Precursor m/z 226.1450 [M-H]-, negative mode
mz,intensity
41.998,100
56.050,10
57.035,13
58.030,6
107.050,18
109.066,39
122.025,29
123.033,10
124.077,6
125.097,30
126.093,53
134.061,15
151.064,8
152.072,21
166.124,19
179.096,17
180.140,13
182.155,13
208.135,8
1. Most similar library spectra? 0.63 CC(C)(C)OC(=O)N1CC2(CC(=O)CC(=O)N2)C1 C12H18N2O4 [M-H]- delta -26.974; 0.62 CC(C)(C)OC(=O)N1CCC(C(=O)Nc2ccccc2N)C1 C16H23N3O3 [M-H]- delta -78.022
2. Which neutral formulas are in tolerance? C12H21NO3 (+0.6 ppm)
3. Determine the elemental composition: C12H21NO3
4. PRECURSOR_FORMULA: C12H20NO3-
5. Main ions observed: 126.093 C7H12NO-; 125.097 C8H13O-; 122.025 C6H4NO2-; 109.066 C7H9O-; 41.998 CNO-
6. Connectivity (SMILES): CC(C)(C)NC(=O)CC1(C(=O)O)CCCC1
7. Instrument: Orbitrap ID-X
8. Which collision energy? NCE 60%
